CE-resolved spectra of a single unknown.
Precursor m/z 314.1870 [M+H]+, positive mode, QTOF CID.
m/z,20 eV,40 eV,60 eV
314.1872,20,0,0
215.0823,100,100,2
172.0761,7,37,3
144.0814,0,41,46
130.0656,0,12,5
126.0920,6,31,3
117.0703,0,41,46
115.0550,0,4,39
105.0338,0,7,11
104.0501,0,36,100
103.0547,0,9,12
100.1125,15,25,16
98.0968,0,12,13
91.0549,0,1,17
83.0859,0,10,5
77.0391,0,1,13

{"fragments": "215.0823 C12H11N2O2+; 172.0761 C11H10NO+; 144.0814 C10H10N+; 130.0656 C9H8N+; 126.0920 C7H12NO+; 100.1125 C6H14N+; 98.0968 C6H12N+; 83.0859 C6H11+", "formula": "C18H23N3O2", "name": "N-[2-(2-phenyl-1,3-oxazol-4-yl)ethyl]azepane-1-carboxamide", "smiles": "O=C(NCCc1coc(-c2ccccc2)n1)N1CCCCCC1"}
